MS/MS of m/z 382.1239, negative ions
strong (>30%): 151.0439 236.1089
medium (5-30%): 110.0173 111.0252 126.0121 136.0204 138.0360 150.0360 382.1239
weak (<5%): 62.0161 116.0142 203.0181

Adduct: [M-H]-
Formula: C17H22FN3O4S
Smiles: CCOc1ccc(S(=O)(=O)Nc2cnn(CC3CCOCC3)c2)cc1F
Instrument: Orbitrap ID-X, MSn scans merged into one pseudo-MS2
Collision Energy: NCE 20/40/45/60 merged
